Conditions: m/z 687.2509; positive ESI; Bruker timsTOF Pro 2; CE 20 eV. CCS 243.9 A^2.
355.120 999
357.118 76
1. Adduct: [2M+Na]+
2. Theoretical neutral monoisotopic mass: 332.1307
3. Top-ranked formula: C16H20N4O2S
